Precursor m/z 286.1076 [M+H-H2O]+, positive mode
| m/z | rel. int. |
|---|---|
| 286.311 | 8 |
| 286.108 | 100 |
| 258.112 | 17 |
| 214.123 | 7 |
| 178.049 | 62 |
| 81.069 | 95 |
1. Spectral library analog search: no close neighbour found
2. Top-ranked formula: C16H17NO5
3. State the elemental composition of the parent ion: C16H16NO4+
4. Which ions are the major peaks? 258.112 C15H16NO3+; 214.123 C14H16NO+; 178.049 C9H8NO3+; 81.069 C6H9+
5. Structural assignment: COC(=O)c1ccc(NC(=O)C2CC=CCC2C(=O)O)cc1
6. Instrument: Orbitrap ID-X
7. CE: 20% (normalized)
